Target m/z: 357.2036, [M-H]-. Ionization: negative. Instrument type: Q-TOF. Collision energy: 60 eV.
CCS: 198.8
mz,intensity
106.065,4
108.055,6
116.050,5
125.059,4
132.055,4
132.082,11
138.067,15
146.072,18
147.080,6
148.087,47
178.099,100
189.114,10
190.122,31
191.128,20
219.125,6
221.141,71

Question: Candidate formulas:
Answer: C17H30N2O6 (+1.4 ppm), C18H26N6O2 (-2.4 ppm), C18H28F6 (+3.8 ppm), C17H30F4O3 (-6.2 ppm), C21H30N2OS (+8.4 ppm); 42 CHNOPSFCl formulas within 10 ppm
Question: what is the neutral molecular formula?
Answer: C18H26N6O2
Question: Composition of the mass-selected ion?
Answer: C18H25N6O2-
Question: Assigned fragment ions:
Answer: 221.141 C11H17N4O-, 219.125 C11H15N4O-, 189.114 C10H13N4-, 178.099 C9H12N3O-, 148.087 C8H10N3-, 146.072 C8H8N3-, 138.067 C6H8N3O-, 132.082 C9H10N-
Question: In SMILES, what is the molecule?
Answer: CCn1cc(CC(=O)N2CC(c3nc(COC)n[nH]3)C(C3CC3)C2)cn1
